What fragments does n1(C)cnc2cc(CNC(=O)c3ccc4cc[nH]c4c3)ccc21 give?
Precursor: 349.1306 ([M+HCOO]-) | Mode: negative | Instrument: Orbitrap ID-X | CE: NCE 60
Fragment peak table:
strong (>30%): 44.998 116.050
medium (5-30%): 41.998 115.042 159.056 303.124
